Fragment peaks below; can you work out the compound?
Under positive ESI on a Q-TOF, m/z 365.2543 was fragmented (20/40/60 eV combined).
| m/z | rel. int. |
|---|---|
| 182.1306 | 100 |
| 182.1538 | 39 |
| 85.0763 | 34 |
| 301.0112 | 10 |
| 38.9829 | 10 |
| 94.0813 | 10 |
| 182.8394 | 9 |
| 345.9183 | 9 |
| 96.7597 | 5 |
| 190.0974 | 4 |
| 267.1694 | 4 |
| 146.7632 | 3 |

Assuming [M+H]+, subtracting the adduct gives 365.2543 - 1.0073 = 364.2470 Da for the neutral.
Taking C19H32N4O3 from the 22 candidates at 10 ppm (-1.1 ppm error, RDBE 6).
What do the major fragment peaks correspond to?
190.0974 C10H12N3O+, loss of C9H21NO2
182.1538 C11H20NO+, loss of C8H13N3O2
182.1306 C9H16N3O+, loss of C10H17NO2
85.0763 C4H9N2+, loss of C15H24N2O3
Suggested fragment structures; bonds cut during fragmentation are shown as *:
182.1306 *N1CCN(Cc2cc(C)no2)CC1
85.0763 *N1CCN(*)CC1
The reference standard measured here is N-{[(2S,3R)-2-tert-butyloxolan-3-yl]methyl}-4-[(3-methyl-1,2-oxazol-5-yl)methyl]piperazine-1-carboxamide, C19H32N4O3, Cc1cc(CN2CCN(C(=O)NCC3CCOC3C(C)(C)C)CC2)on1.
